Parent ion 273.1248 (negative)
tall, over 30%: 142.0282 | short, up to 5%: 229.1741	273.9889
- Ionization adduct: [M-H]-
- Neutral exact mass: 274.1317
- Formula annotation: C15H18N2O3
- What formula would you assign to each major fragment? 142.0282 C9H4NO-
- Which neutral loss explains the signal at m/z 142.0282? C6H13NO2
- rdbe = 8
- Canonical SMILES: COC1CC(CO)N(C(=O)Cc2ccc(C#N)cc2)C1
- Can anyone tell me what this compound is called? 4-{2-[(2S,4S)-2-(hydroxymethyl)-4-methoxypyrrolidin-1-yl]-2-oxoethyl}benzonitrile
- Which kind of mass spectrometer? Bruker timsTOF Pro 2
- Energy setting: 60 eV
- Collision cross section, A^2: 177.2
